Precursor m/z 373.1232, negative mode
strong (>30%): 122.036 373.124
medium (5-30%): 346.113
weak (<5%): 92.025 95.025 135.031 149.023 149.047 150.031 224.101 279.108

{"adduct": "[M-H]-", "formula": "C17H16F2N6O2", "rdbe": "12", "groups": "amide; aniline nitrogen; benzene ring; pyrrolidine; pyrazole; aryl fluoride", "smiles": "C(C(=O)NC1CCN(c2ccc(F)cc2F)C1)n1ncn2nccc2c1=O", "instrument": "Bruker timsTOF Pro 2", "collision_energy": "stepped 20/40/60 eV", "ccs": "182.4"}
